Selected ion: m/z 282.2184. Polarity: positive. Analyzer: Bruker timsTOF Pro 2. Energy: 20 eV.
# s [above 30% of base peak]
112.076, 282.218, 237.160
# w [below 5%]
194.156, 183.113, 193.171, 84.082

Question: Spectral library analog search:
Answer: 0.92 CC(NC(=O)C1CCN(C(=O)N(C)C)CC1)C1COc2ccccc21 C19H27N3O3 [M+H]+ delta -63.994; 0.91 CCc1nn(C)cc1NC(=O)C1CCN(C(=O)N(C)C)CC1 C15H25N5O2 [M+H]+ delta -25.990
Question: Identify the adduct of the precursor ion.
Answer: [M+H]+
Question: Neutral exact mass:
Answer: 281.2103
Question: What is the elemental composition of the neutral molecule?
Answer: C15H27N3O2
Question: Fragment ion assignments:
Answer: 237.160 C13H21N2O2+, 194.156 C12H20NO+, 183.113 C9H15N2O2+, 112.076 C6H10NO+
Question: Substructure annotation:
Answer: amide, urea, piperidine
Question: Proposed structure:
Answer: CN(C)C(=O)N1CCC(C(=O)NC2CCCCC2)CC1
